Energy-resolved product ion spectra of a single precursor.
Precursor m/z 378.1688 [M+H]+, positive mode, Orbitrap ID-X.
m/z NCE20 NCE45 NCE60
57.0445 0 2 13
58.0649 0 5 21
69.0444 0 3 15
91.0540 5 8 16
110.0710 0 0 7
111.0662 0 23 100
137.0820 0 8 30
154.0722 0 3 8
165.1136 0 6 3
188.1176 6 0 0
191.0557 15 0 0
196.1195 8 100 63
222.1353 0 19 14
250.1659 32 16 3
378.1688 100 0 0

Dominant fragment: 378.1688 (C18H25ClN5O2+) at low energy, 111.0662 (C4H7N4+) at high energy.
1. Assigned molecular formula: C18H24ClN5O2
2. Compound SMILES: CC(C)NC(=O)c1nnc(N2CCC(Oc3ccccc3Cl)CC2)n1C
